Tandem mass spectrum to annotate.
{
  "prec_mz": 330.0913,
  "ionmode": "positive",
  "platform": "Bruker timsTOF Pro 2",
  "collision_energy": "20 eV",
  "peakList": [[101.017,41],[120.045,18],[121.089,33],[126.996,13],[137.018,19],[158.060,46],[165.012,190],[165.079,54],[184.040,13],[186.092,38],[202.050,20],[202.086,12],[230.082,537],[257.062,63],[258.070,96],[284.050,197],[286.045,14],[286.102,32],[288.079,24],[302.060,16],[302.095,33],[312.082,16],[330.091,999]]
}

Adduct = [M+H]+
Formula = C16H15N3O3S
Name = ethyl 4-[({5-oxo-5H-[1,3]thiazolo[3,2-a]pyrimidin-7-yl}methyl)amino]benzoate
Smiles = c1cc(NCc2cc(=O)n3ccsc3n2)ccc1C(=O)OCC
